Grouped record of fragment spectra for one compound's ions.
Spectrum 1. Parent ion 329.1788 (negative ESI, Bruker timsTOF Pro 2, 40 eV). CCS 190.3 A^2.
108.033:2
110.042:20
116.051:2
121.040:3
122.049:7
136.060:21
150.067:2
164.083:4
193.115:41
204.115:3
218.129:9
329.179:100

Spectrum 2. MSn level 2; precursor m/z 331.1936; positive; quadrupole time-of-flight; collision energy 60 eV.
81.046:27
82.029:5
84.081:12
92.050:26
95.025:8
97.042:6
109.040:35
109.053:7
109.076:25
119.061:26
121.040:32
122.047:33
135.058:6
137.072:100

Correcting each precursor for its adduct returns 330.1861 from 329.1788 as [M-H]-, 330.1863 from 331.1936 as [M+H]+.
- From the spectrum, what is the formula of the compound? C18H23FN4O
- Note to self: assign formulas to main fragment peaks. from the [M+H]+ precursor, 137.072 C7H9N2O+, 122.047 C6H6N2O+, 121.040 C6H5N2O+, 109.076 C6H9N2+, 92.050 C6H6N+
- Output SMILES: Fc1ccccc1NC1CCN(C(=O)c2cn[nH]c2C(C)C)CC1
